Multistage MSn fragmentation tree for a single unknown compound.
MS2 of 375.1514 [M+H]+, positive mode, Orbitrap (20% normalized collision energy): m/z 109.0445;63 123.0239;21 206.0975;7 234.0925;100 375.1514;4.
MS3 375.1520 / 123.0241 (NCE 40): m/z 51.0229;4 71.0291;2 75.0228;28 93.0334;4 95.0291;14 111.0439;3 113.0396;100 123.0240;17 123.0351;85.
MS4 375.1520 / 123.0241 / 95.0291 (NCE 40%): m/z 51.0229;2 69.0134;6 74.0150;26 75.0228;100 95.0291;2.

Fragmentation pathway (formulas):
C20H21F2N2O3+, minus C13H17FN2O2 gives C7H4FO+, minus CO gives C6H4F+
FORMULA: C20H20F2N2O3
SMILES: O=C(NOCc1ccc(F)cc1)C1CCCN(C(=O)c2ccc(F)cc2)C1
